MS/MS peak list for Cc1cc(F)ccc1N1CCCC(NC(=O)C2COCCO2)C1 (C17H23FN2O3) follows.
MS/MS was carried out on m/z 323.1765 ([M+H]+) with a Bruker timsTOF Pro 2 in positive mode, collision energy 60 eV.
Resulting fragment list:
```
[136.056,100.0] C8H7FN+
[109.045,56.7] C7H6F+
[149.064,32.9] C9H8FN+
[192.119,31.2] C12H15FN+
[148.056,28.9] C9H7FN+
[164.088,27.4] C10H11FN+
[135.049,25.7] C8H6FN+
[162.072,17.0] C10H9FN+
[176.088,16.3] C11H11FN+
[138.072,16.2] C8H9FN+
[124.056,13.4] C7H7FN+
```
CCS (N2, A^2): 175.2
